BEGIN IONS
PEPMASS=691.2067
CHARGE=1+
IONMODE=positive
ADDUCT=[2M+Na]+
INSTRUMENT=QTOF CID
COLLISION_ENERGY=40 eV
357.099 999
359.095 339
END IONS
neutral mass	334.1084
formula	C17H19ClN2O3
rdbe	9
